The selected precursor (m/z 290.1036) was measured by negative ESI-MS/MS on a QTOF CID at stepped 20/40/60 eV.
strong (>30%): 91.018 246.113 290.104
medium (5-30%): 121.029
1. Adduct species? [M-H]-
2. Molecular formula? C15H17NO5
3. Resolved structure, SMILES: O=C(O)CC1CCCCN1C(=O)c1cccc2c1OCO2
